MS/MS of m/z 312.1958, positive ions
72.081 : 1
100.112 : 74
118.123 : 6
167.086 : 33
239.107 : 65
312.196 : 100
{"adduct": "[M+H]+", "formula": "C20H25NO2", "fragments": "239.107 C16H15O2+, 167.086 C13H11+, 118.123 C6H16NO+, 100.112 C6H14N+", "neutral_losses": "C4H11N (diethylamine) to 239.107", "smiles": "C(=O)(OCCN(CC)CC)C(c1ccccc1)c1ccccc1", "name": "adiphenine", "instrument": "Orbitrap ID-X", "collision_energy": "NCE 20"}
